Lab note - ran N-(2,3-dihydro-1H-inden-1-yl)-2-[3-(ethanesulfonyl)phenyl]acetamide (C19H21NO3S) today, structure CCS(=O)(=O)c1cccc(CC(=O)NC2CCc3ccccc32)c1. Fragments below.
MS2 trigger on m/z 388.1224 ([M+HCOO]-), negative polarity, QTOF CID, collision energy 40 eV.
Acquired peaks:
strong (>30%): 154.010 183.048
medium (5-30%): 93.001
Ion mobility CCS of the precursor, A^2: 187.0
